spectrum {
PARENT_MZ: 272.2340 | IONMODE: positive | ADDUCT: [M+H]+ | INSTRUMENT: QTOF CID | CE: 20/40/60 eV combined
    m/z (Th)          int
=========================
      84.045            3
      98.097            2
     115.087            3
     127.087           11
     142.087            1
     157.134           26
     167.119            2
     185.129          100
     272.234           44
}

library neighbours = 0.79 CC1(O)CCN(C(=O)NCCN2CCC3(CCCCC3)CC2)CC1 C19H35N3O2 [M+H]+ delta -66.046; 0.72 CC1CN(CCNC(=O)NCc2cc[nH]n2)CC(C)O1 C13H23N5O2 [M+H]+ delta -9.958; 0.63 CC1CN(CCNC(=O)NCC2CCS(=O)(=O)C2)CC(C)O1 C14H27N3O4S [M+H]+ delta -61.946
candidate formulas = C14H29N3O2 (+2.8 ppm)
formula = C14H29N3O2
fragments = 185.129 C9H17N2O2+; 157.134 C8H17N2O+; 127.087 C6H11N2O+; 84.045 C4H6NO+
smiles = C(C)(C)N(CC)CCNC(=O)N1CC(C)OC(C)C1
name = N-{2-[ethyl(propan-2-yl)amino]ethyl}-2,6-dimethylmorpholine-4-carboxamide
